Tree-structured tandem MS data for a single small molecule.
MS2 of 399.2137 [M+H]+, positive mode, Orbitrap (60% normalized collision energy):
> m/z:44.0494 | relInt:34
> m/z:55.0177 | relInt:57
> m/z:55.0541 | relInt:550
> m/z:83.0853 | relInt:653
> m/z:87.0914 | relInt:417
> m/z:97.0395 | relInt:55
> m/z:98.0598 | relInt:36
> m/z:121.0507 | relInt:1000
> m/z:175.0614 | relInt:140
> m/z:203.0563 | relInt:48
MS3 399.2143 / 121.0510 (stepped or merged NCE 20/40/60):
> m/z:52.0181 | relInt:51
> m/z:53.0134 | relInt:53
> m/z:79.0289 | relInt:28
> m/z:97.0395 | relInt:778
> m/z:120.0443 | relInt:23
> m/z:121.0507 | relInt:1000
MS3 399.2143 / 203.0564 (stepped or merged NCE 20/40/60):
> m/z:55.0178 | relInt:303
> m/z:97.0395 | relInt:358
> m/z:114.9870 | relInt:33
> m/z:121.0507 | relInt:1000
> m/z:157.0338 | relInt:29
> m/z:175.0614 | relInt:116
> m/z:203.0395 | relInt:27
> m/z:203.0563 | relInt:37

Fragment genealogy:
C20H27N6O3+, minus C15H22N2O3 gives C5H5N4+
C20H27N6O3+, minus C11H20N2O gives C9H7N4O2+
Q: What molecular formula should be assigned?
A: C20H26N6O3
Q: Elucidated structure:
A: O=C(CCc1nc(-c2ncccn2)no1)N1CCN(C(=O)C2CCCCC2)CC1
